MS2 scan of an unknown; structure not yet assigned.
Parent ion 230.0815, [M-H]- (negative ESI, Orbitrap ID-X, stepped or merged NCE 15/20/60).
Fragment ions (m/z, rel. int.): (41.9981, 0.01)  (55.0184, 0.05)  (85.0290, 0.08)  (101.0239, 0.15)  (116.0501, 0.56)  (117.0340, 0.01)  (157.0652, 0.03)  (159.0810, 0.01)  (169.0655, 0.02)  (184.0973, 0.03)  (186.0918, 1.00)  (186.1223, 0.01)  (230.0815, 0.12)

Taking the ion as [M-H]-, the neutral mass is 230.0815 + 1.0073 = 231.0888 Da.
Note: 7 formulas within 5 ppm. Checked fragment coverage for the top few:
C7H14N5O2P +1.1 ppm, 36%
C13H13NO3 -3.3 ppm, 98%
C6H10FN7O2 +3.4 ppm, 38%
C5H15ClFN5O2 -4.6 ppm, 53%
Best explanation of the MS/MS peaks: C13H13NO3 (-3.3 ppm, RDBE 8).
The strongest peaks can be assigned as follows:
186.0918 C12H12NO-, loss of carbon dioxide (CO2)
116.0501 C8H6N-, loss of C5H6O3
101.0239 C4H5O3-, loss of C9H7N
85.0290 C4H5O2-, loss of C9H7NO
55.0184 C3H3O-, loss of C10H9NO2
These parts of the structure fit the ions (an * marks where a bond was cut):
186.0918 *C1(C(=O)N2Cc3ccccc3C2)CC1
116.0501 *N1Cc2ccccc2C1
85.0290 *C1(C(=O)O)CC1
This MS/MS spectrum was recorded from O=C(O)C1(C(=O)N2Cc3ccccc3C2)CC1, which has the formula C13H13NO3.
